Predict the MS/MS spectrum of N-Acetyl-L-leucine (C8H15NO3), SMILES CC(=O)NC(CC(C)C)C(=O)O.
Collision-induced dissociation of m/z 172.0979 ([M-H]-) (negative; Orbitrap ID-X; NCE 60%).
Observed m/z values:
41.0029 [43], 41.9981 [50], 58.0294 [40], 130.0868 [100]
